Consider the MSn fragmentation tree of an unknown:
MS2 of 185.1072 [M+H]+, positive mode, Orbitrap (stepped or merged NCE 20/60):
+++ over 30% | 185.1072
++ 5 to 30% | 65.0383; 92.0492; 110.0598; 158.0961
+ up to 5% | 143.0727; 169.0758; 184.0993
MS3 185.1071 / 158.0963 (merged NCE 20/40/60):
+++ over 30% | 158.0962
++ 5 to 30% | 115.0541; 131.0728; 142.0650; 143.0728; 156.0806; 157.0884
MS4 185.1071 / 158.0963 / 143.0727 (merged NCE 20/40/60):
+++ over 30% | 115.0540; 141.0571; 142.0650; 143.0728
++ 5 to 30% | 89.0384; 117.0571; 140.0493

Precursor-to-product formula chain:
C12H13N2+, minus CHN gives C11H12N+, minus CH3 gives C10H9N+
formula	C12H12N2
class	Organoheterocyclic compounds > Pyridines and derivatives > Bipyridines and oligopyridines
name	5,5'-Dimethyl-2,2'-bipyridine
smiles	c1cc(C)cnc1-c1ccc(C)cn1
